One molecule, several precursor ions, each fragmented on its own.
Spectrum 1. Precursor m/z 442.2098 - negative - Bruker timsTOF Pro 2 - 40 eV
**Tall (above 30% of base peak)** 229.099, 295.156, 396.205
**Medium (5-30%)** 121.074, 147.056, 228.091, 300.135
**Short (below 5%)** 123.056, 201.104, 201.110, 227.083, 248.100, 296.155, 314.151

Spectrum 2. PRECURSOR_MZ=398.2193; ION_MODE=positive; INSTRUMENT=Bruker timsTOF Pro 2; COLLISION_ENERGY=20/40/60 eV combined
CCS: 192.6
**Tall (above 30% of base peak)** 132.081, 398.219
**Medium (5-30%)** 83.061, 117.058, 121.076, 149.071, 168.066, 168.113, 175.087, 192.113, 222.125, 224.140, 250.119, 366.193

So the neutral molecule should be 397.2116 from 442.2098 as [M+HCOO]-; 397.2120 from 398.2193 as [M+H]+.
Neutral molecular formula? C21H27N5O3. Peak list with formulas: from the [M+H]+ precursor, 250.119 C12H16N3O3+; 168.066 C8H10NO3+; 132.081 C9H10N+; 121.076 C7H9N2+; 117.058 C8H7N+. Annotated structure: COCCN1C(=O)CC(C(=O)NCC2(c3ccccn3)CC2)C1c1nccn1C.
